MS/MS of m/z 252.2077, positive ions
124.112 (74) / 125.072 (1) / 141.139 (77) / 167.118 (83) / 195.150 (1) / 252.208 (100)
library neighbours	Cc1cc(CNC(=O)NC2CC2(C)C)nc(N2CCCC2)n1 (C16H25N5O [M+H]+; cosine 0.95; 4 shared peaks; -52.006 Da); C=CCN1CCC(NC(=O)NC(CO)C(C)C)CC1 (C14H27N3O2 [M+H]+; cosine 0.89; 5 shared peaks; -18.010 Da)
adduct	[M+H]+
formula	C14H25N3O
fragments	167.118 C9H15N2O+; 141.139 C8H17N2+; 124.112 C8H14N+
name	3-cyclopentyl-1-[1-(prop-2-en-1-yl)piperidin-4-yl]urea
smiles	C=CCN1CCC(NC(=O)NC2CCCC2)CC1
instrument	Bruker timsTOF Pro 2
collision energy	20 eV
ccs	162.7
